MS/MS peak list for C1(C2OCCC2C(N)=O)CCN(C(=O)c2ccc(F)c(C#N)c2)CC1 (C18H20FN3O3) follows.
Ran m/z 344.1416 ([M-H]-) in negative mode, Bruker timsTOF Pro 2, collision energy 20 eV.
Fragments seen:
301.136	100
344.143	86
271.126	55
314.131	27
163.031	24
283.124	12
120.026	7
326.135	5
306.124	3
299.118	2
296.122	2
CCS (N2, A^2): 180.3
